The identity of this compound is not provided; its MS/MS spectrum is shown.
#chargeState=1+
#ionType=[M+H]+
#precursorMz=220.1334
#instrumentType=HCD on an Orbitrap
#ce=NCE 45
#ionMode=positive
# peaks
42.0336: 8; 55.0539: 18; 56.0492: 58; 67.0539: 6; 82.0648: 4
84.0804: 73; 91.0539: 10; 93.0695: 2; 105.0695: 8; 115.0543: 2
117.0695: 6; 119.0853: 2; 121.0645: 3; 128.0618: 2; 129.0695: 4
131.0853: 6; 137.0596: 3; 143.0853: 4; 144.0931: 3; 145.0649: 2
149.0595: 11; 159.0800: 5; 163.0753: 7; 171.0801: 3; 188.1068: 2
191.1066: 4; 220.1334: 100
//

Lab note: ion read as [M+H]+, so M = 220.1334 - 1.0073 = 219.1261 Da.
Got 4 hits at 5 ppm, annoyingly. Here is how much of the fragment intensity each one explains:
C13H17NO2 +0.9 ppm, 99%
C6H17N7S -2.2 ppm, 75%
C10H18FNO3 -4.3 ppm, 67%
C8H18ClN5 +4.8 ppm, 69%
Result: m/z 91.0539 explained (C7H7+, C13H17NO2); not explained (C6H17N7S).
Most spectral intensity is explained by C13H17NO2; it sits at +0.9 ppm with RDBE 6.
Product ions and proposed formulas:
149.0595 C9H9O2+, loss of C4H9N
105.0695 C8H9+, loss of C5H9NO2
91.0539 C7H7+, loss of C6H11NO2; benzyl/tropylium
84.0804 C5H10N+, loss of C8H8O2; tetrahydropyridinium (piperidine type)
56.0492 C3H6N+, loss of C10H12O2
55.0539 C4H7+, loss of C9H11NO2
42.0336 C2H4N+, loss of C11H14O2
Conclusion: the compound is COC(=O)c1ccc(C2CCNCC2)cc1, formula C13H17NO2.
